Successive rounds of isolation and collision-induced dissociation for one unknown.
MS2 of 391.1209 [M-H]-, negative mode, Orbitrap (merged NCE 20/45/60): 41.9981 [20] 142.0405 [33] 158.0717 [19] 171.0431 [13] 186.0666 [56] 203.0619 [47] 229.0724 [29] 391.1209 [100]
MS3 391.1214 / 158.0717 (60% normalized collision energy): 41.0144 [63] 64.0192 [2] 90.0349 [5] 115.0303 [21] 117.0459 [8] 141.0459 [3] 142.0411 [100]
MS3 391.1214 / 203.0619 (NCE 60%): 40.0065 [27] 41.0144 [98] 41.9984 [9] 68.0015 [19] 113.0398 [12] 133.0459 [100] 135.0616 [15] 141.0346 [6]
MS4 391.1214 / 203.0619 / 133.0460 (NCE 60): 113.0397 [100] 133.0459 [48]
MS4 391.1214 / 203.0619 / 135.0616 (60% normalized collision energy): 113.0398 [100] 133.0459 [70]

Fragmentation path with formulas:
C21H16FN4O3-, minus C12H8FNO3 gives C9H8N3-
C21H16FN4O3-, minus C7H9FN2O3 gives C14H7N2-
1. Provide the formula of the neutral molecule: C21H17FN4O3
2. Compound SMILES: CC1(c2cccc(-c3noc(C4CC4c4ccc(F)cc4)n3)c2)NC(=O)NC1=O
